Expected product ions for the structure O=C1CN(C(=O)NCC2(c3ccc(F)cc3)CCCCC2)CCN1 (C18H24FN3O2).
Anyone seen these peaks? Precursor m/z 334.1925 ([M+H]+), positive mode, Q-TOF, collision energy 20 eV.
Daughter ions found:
Ion m/z | rel. int.
73.0761 | 26
95.0862 | 4
99.0549 | 14
101.0711 | 22
109.0451 | 45
116.0817 | 4
123.0609 | 10
127.0505 | 25
135.0611 | 3
144.0771 | 100
191.1235 | 14
334.1928 | 91
CCS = 180.4
